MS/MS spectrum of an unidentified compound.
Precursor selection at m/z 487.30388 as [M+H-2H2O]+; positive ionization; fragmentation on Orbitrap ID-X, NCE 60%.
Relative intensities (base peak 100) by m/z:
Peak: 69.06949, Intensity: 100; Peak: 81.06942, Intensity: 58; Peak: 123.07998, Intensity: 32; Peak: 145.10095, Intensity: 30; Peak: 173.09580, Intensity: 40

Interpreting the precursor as [M+H-2H2O]+ gives M = 487.30388 + 35.0139, i.e. 522.3177 Da.
74 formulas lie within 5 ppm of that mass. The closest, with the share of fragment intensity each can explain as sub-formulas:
C22H43FN6O7 0.0 ppm, 100%
C27H45F3O6 +1.7 ppm, 100%
C33H46O3S +1.9 ppm, 100%
C25H42N6O6 +2.2 ppm, 100%
C29H46O8 -2.9 ppm, 100%
Fragment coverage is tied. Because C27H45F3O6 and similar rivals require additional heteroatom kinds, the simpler C29H46O8 is chosen (-2.9 ppm; RDBE 7).
Top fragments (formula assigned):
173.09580 C12H13O+, loss of C17H30O5
145.10095 C11H13+, loss of C18H30O6
123.07998 C8H11O+, loss of C21H32O5
81.06942 C6H9+, loss of C23H34O6
69.06949 C5H9+, loss of C24H34O6; prenyl cation
Fragment-to-structure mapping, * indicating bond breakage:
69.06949 *CCC(*)(C)C
Metabolite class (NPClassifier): Terpenoids > Steroids
Source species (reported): Rhaponticum carthamoides
Annotated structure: 2-O-Acetyl-20-hydroxyecdysone (C29H46O8), CC(=O)OC1CC2(C)C(CC1O)C(=O)C=C1C2CCC2(C)C(C(C)(O)C(O)CCC(C)(C)O)CCC12O
